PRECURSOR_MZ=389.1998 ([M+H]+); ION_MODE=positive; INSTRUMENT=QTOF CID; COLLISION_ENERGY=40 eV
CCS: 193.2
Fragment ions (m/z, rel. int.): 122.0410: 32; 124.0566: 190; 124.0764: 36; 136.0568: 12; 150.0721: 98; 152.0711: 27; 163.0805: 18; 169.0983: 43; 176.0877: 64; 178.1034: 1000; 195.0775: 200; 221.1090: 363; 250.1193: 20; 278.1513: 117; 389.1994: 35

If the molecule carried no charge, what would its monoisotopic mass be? 388.1911
Precursor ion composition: C20H26FN4O3+
MS2 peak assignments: 278.1513 C14H20N3O3+, 221.1090 C12H14FN2O+, 195.0775 C9H11N2O3+, 178.1034 C11H13FN+, 124.0566 C7H7FN+
What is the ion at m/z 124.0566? C7H7FN+
To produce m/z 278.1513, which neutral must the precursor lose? C6H6FN
Formula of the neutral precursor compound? C20H25FN4O3
rdbe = 10
Functional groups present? imide, aniline nitrogen, urea, benzene ring, piperidine, pyrrolidine, aryl fluoride
Structure, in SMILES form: CC12CN(C(=O)NC3CCN(c4ccc(F)cc4)CC3)CC1(C)C(=O)NC2=O
